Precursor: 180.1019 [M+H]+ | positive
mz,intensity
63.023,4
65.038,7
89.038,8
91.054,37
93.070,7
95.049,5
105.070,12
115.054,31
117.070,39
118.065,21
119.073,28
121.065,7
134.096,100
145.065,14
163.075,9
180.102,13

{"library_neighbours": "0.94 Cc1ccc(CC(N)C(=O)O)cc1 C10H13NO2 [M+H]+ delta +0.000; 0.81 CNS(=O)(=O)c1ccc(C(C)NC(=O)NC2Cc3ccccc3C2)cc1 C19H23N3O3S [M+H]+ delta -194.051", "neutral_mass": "179.0946", "formula": "C10H13NO2", "precursor_ion": "C10H14NO2+", "diagnostic_ions": "91.054 = benzyl/tropylium", "groups": "carboxylic acid; primary amine; benzene ring", "smiles": "Cc1ccccc1CC(N)C(=O)O", "instrument": "Orbitrap ID-X, MSn scans merged into one pseudo-MS2", "collision_energy": "stepped or merged NCE 15/20/40/60"}
